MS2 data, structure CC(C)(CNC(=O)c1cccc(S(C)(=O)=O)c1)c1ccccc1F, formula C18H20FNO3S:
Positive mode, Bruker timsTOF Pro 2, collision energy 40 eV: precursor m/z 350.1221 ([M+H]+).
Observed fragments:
109.046:999 183.011:599 200.038:337 157.032:111 123.061:70 155.017:68 122.061:46 83.031:35 105.034:28 104.050:23 78.986:21
CCS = 181.3
